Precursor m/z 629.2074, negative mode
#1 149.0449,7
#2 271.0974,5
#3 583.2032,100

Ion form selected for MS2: [M+HCOO]-. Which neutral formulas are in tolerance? C22H30F2N10O5S (+0.4 ppm), C23H32ClF2N10O2P (-2.0 ppm), C27H36O14 (-2.2 ppm), C26H37ClN4O7S (+3.5 ppm); 336 CHNOPSFCl formulas within 5 ppm. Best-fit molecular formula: C27H36O14. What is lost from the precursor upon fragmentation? CH2O2 (formic acid from the adduct) to 583.2032. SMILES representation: COc1c2c(cc3oc(C)cc(=O)c13)OC(C(C)(C)OC1OC(COC3OCC(O)(CO)C3O)C(O)C(O)C1O)C2. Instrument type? Orbitrap ID-X. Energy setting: NCE 15.
